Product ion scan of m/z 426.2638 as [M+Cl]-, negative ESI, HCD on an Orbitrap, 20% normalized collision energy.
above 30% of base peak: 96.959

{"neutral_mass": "391.2947", "candidate_formulas": "C21H37N5O2 (-0.8 ppm), C16H38ClN9 (+1.4 ppm), C20H41NO6 (+2.6 ppm), C18H38FN5O3 (-3.8 ppm); 5 CHNOPSFCl formulas within 5 ppm", "formula": "C21H37N5O2"}
